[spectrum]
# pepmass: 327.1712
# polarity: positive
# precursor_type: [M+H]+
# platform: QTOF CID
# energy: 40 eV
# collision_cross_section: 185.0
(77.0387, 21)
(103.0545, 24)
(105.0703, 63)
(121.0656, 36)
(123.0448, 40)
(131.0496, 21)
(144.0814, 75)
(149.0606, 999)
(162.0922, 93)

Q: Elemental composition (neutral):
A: C19H22N2O3
Q: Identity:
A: N-[(2,3-dihydro-1,4-benzodioxin-6-yl)methyl]-2-[2-(methylamino)ethyl]benzamide
Q: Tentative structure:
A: CNCCc1ccccc1C(=O)NCc1ccc2c(c1)OCCO2
